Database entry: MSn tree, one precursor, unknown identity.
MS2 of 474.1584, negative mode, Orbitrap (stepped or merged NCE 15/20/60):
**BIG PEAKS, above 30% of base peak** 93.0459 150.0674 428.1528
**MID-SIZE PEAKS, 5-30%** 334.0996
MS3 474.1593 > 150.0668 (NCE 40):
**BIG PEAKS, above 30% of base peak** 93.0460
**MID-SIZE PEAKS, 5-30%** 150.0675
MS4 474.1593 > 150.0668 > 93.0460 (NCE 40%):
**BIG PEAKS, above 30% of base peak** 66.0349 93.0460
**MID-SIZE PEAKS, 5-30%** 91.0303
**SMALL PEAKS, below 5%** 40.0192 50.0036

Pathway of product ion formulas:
C25H21FN5O4- -(C18H13FN2O3)-> C7H8N3O- -(C2H3NO)-> C5H5N2-
adduct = [M+HCOO]-
formula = C24H20FN5O2
smiles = O=C(Cc1cn(-c2ccccc2)nc1-c1ccc(F)cc1)NCC(=O)Nc1cccnc1
